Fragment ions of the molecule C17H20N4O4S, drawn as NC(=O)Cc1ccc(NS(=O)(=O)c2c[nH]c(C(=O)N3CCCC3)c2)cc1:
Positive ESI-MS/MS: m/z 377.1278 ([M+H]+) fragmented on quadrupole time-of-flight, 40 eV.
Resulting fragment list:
227.0487 100 / 106.0653 97 / 72.0808 63 / 179.0821 43 / 163.0902 7 / 332.1085 7 / 70.0663 7 / 98.0606 7 / 163.0877 6 / 261.0406 4 / 134.0559 3 / 228.0578 2
